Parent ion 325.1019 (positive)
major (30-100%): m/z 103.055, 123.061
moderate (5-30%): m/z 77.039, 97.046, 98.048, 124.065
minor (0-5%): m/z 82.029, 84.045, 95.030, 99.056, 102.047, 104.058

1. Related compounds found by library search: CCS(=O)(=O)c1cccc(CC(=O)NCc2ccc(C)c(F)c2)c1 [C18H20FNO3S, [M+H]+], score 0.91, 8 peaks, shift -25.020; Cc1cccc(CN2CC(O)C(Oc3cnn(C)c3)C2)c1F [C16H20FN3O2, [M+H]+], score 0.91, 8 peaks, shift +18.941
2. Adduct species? [M+H]+
3. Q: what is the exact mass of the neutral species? 324.0944
4. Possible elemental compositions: C15H17FN2O3S (+0.7 ppm), C12H16ClF3N4O (-5.7 ppm), C15H14F2N2O4 (+7.6 ppm), C8H17F4N4O3P (-8.7 ppm); 72 CHNOPSFCl formulas within 10 ppm
5. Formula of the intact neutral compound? C15H17FN2O3S
6. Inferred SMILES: Cc1cc(NC(=O)C(C)S(=O)Cc2ccc(C)c(F)c2)on1
7. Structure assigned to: 2-[(3-fluoro-4-methylphenyl)methanesulfinyl]-N-(3-methyl-1,2-oxazol-5-yl)propanamide
8. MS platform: Bruker timsTOF Pro 2
9. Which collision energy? 60 eV
10. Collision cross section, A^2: 163.5
